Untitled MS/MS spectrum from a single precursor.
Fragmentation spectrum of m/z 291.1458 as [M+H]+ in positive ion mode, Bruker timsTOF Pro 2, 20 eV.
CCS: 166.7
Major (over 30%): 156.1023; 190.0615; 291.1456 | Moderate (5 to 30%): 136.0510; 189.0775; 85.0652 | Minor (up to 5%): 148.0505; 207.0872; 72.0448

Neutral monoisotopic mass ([M+H]+): 291.1458 - 1.0073 = 290.1385 Da
Neutral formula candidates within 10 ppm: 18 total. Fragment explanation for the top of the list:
C14H18N4O3 +2.2 ppm, 100%
C12H23N2O4P -3.5 ppm, 100%
C13H23ClN2O3 -4.1 ppm, 100%
Equal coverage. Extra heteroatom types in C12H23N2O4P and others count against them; C14H18N4O3 stands (+2.2 ppm, RDBE 8).
MS2 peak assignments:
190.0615 C9H8N3O2+, loss of C5H11NO
189.0775 C9H9N4O+, loss of C5H10O2
156.1023 C8H14NO2+, loss of C6H5N3O
136.0510 C6H6N3O+, loss of C8H13NO2
85.0652 C5H9O+, loss of C9H10N4O2
Observed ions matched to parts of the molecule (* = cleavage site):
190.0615 *C(=O)CCn1nc2ccccn2c1=O
156.1023 *CCC(=O)NC1(C)CCOC1
136.0510 *n1nc2ccccn2c1=O
85.0652 *C1(C)CCOC1
Taken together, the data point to CC1(NC(=O)CCn2nc3ccccn3c2=O)CCOC1 (C14H18N4O3).
Spatial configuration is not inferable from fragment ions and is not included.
